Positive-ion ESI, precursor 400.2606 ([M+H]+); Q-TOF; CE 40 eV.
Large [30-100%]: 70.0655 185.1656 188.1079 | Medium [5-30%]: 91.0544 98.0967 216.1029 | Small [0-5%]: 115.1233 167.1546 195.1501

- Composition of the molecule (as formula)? C23H33N3O3
- Any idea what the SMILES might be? CCCC(=O)NCC1CCCN(C(=O)C2CCCN2C(=O)Cc2ccccc2)C1
